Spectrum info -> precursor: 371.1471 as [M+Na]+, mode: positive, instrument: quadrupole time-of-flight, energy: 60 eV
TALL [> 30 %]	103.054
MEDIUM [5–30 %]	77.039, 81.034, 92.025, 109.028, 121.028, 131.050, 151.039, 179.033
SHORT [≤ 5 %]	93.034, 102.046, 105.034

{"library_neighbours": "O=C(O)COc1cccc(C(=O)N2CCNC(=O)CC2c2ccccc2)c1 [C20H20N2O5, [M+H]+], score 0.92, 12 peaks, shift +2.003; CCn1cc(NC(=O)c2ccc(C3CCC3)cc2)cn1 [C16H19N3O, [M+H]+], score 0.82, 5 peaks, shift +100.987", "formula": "C20H20N4O2", "fragments": "151.039 C9H6NNa+; 131.050 C9H7O+; 103.054 C8H7+; 92.025 C4H2N3+; 77.039 C6H5+", "diagnostic_ions": "105.034 = benzoyl; 77.039 = phenyl", "groups": "amide; benzene ring; pyrazole", "smiles": "CNC(=O)c1cccc(CCNC(=O)c2c[nH]nc2-c2ccccc2)c1"}
